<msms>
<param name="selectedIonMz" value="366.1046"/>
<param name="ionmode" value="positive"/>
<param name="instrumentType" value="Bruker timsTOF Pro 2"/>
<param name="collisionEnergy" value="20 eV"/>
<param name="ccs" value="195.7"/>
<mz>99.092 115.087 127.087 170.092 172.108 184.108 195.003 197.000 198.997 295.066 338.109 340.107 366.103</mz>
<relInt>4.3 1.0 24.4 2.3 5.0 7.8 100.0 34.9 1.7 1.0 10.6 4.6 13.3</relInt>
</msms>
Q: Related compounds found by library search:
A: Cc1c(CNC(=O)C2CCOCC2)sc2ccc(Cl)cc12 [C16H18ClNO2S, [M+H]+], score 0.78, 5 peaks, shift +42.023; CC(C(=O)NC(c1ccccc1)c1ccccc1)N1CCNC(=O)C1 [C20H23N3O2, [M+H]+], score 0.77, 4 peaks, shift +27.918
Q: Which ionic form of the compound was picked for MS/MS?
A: [M+H]+
Q: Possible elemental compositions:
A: C21H17FNO2P (-2.1 ppm), C17H20ClN3O2S (+2.3 ppm), C16H20N3O3PS (+2.8 ppm), C10H20ClF3N5O2P (-6.0 ppm), C12H18ClF2N7S (-7.6 ppm); 114 CHNOPSFCl formulas within 10 ppm
Q: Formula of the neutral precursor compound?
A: C17H20ClN3O2S
Q: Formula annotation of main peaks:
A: 338.109 C16H21ClN3OS+; 195.003 C10H8ClS+; 184.108 C8H14N3O2+; 172.108 C7H14N3O2+; 127.087 C6H11N2O+
Q: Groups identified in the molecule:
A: amide, lactam, tertiary amine, benzene ring, piperazine, thiophene, aryl chloride
Q: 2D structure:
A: Cc1c(CNC(=O)CN2CCN(C)C(=O)C2)sc2ccc(Cl)cc12
